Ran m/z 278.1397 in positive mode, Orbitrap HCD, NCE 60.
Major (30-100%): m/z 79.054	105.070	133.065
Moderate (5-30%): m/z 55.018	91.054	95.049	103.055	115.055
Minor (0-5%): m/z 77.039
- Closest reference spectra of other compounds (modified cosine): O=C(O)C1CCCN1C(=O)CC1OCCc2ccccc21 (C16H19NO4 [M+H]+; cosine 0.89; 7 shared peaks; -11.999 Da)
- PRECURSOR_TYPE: [M+H]+
- Possible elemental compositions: C8H19N7O2S (+1.2 ppm), C13H24FNS2 (-3.6 ppm), C15H19NO4 (+3.7 ppm); 7 CHNOPSFCl formulas within 5 ppm
- Formula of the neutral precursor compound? C15H19NO4
- What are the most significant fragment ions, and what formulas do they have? 133.065 C9H9O+; 105.070 C8H9+; 79.054 C6H7+
- Can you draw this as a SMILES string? CCc1ccccc1C(=O)N1CCC(OC)(C(=O)O)C1
